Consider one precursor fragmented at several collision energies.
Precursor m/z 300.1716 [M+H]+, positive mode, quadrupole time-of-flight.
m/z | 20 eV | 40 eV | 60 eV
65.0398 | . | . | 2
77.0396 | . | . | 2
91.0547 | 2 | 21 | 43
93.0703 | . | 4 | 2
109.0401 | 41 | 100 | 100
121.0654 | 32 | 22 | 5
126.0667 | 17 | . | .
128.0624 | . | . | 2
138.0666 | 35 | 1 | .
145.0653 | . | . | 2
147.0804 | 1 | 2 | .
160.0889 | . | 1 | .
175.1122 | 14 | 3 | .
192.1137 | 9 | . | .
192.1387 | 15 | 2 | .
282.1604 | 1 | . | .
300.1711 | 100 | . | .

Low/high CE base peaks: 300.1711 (C17H22N3O2+) / 109.0401 (C5H5N2O+).
Which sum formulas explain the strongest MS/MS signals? 192.1387 C12H18NO+, 175.1122 C12H15O+, 138.0666 C6H8N3O+, 126.0667 C5H8N3O+, 121.0654 C8H9O+, 109.0401 C5H5N2O+, 91.0547 C7H7+. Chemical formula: C17H21N3O2. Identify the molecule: 3-{2-[(2-methoxyphenyl)methyl]pyrrolidine-1-carbonyl}-5-methyl-1H-pyrazole. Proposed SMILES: COc1ccccc1CC1CCCN1C(=O)c1cc(C)[nH]n1.
